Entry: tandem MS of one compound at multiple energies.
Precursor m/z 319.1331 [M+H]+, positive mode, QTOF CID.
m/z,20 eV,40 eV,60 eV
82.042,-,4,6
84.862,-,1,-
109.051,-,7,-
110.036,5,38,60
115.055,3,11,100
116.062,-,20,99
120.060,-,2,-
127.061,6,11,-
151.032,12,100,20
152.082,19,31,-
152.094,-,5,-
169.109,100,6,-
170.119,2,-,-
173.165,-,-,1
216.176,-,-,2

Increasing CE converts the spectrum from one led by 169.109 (C7H13N4O+) to one led by 115.055 (C9H7+).
Formula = C16H19ClN4O
Smiles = CC(C)n1ccc(NC(=O)NC2CCc3c(Cl)cccc32)n1
